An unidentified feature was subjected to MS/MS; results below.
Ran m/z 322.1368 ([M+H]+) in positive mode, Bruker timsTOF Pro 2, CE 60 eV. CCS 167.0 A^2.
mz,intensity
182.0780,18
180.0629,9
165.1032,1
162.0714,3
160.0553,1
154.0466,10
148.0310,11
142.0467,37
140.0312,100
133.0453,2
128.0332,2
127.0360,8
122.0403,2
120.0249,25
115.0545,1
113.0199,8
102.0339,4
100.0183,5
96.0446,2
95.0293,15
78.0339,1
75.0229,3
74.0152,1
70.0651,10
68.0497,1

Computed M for [M+H]+: 322.1368 - 1.0073 = 321.1295
Candidates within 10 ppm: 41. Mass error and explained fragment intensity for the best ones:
C11H23N5O2S2 +0.6 ppm, 89%
C16H17F2N3O2 +2.0 ppm, 99%
C9H14F3N9O +6.8 ppm, 94%
C11H15F4N7 -9.3 ppm, 92%
Highest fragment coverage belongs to C16H17F2N3O2, which deviates by +2.0 ppm and has RDBE 9.
The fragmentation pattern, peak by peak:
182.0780 C10H10F2N+, loss of C6H8N2O2
154.0466 C8H6F2N+, loss of C8H12N2O2
142.0467 C7H6F2N+, loss of C9H12N2O2
140.0312 C7H4F2N+, loss of C9H14N2O2
120.0249 C7H3FN+, loss of C9H15FN2O2
95.0293 C6H4F+, loss of C10H14FN3O2
70.0651 C4H8N+, loss of C12H10F2N2O2; pyrrolinium (proline/pyrrolidine immonium)
Putative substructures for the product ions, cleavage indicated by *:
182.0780 *C1CCN(c2c(F)cccc2F)C1
We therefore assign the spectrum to O=C1C2CCCN2C(=O)N1C1CCN(c2c(F)cccc2F)C1, a compound of formula C16H17F2N3O2.
Remember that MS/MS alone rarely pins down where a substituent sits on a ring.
